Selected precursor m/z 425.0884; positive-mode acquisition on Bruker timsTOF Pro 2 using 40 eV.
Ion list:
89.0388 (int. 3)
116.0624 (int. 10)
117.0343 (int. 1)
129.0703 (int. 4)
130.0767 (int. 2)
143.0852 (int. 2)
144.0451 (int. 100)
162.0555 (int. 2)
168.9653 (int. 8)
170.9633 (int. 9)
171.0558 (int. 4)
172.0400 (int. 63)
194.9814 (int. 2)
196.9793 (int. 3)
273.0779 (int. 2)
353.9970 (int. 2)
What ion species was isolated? [M+H]+
Main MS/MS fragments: 172.0400 C10H6NO2+, 168.9653 C7H6Br+, 144.0451 C9H6NO+
Interpret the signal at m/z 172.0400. C10H6NO2+
What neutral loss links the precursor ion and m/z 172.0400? C12H16BrN
Give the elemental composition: C22H21BrN2O2
Structural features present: amide; benzene ring; pyridine; aryl bromide
Structure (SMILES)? O=C(NC(Cc1cccc(Br)c1)CC1CC1)c1cc2ccccc2c(=O)[nH]1
